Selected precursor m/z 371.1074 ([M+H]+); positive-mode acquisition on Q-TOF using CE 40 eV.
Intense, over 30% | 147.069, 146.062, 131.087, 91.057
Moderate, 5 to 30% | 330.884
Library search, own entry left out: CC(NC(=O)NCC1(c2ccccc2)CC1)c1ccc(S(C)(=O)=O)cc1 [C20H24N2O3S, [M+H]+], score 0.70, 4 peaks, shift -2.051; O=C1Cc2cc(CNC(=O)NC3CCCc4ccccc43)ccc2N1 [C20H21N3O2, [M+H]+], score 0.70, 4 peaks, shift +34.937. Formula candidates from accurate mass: C27H14O2 (+2.0 ppm), C19H18N2O4S (+3.8 ppm), C12H19FN2O10 (-6.1 ppm), C20H19O5P (+8.4 ppm), C11H17ClF2N6O4 (+9.0 ppm); 142 CHNOPSFCl formulas within 10 ppm. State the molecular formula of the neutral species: C19H18N2O4S. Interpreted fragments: 147.069 C9H9NO+. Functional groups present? amide, aniline nitrogen, sulfonamide, benzene ring, furan. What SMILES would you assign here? CC(=O)N1CCc2ccc(S(=O)(=O)Nc3ccc4occ(C)c4c3)cc21.
